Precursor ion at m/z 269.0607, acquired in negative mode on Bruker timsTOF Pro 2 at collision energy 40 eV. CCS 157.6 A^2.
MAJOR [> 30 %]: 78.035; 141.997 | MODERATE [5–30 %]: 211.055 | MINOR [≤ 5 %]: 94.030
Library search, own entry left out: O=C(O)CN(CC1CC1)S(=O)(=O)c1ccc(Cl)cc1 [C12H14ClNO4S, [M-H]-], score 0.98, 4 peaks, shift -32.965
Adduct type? [M-H]-
Computed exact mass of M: 270.0674
Formulas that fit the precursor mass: C11H14N2O4S (+2.0 ppm), C14H13F3S (-3.8 ppm), C9H16FO6P (+4.2 ppm), C16H11FO3 (-4.6 ppm), C11H15ClN4S (-9.7 ppm); 38 CHNOPSFCl formulas within 10 ppm
Q: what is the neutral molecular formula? C11H14N2O4S
Top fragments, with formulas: 211.055 C9H11N2O2S-, 141.997 C5H4NO2S-, 78.035 C5H4N-
Substructures: carboxylic acid, sulfonamide, pyridine
Deduced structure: O=C(O)CN(CC1CC1)S(=O)(=O)c1cccnc1
